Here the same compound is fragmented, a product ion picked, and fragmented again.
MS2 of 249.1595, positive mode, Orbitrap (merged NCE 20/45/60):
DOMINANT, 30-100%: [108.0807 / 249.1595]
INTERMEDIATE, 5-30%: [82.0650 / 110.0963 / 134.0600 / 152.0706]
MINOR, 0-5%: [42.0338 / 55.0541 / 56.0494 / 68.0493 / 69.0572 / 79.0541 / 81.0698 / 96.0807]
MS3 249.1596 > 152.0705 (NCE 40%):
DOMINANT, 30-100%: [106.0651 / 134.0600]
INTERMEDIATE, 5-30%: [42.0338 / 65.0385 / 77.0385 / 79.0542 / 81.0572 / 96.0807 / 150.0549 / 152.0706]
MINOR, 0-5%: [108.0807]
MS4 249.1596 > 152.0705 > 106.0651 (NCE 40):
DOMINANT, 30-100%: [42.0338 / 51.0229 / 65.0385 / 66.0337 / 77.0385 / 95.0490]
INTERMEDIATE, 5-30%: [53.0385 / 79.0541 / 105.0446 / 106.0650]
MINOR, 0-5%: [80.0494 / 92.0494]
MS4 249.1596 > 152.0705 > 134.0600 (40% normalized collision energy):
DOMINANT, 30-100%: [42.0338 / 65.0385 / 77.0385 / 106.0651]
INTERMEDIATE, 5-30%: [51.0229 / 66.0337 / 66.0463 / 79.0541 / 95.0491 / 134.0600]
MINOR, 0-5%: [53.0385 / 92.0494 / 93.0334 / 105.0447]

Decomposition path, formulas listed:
C14H21N2O2+ -(C6H11N)-> C8H10NO2+ -(CH2O2)-> C7H8N+
C14H21N2O2+ -(C6H11N)-> C8H10NO2+ -(H2O)-> C8H8NO+
Give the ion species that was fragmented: [M+H]+
What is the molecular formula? C14H20N2O2
Which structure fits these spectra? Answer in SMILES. Cc1cc(C(=O)O)c(C)n1C1CN2CCC1CC2
